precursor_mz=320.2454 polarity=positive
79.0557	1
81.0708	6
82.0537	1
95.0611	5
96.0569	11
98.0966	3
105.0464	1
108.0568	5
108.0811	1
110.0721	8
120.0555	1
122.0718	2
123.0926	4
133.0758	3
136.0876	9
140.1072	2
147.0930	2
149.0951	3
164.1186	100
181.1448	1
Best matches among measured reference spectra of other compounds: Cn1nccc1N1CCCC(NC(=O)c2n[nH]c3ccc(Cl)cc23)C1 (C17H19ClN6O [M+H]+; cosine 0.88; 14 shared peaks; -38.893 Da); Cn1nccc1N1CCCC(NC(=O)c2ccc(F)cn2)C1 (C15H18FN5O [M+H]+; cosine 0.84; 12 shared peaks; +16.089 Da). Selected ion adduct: [M+H]+. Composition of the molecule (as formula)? C17H29N5O. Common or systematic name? N-(4-{[1-(1-methyl-1H-pyrazol-5-yl)piperidin-3-yl]amino}cyclohexyl)acetamide. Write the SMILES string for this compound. CC(=O)NC1CCC(NC2CCCN(c3ccnn3C)C2)CC1. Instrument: Bruker timsTOF Pro 2. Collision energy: 40 eV. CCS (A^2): 186.3.
